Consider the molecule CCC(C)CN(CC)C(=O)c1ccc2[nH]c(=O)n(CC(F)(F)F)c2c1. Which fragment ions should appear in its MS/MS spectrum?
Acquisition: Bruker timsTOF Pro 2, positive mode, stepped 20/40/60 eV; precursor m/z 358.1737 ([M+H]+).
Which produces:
116.144: 0.041 C7H18N+
119.060: 0.021 C7H7N2+
137.051: 0.035
146.048: 0.028 C8H6N2O+
147.056: 0.049
165.047: 0.082
167.042: 0.044
187.049: 0.118 C8H6F3N2+
197.053: 0.079
215.043: 0.290 C9H6F3N2O+
217.059: 0.136 C9H8F3N2O+
242.054: 0.037 C10H7F3N3O+
243.038: 0.899 C10H6F3N2O2+
288.096: 0.076 C12H13F3N3O2+
358.174: 1.000 C17H23F3N3O2+
